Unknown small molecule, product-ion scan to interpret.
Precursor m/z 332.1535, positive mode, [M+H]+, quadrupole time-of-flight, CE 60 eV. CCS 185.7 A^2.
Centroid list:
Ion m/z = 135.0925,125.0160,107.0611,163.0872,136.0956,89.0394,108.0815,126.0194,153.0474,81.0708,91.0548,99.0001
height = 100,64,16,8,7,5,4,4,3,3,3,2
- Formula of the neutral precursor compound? C18H22ClN3O
- Assigned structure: CC(C)(NC(=O)Cc1n[nH]c2c1CCCC2)c1cccc(Cl)c1
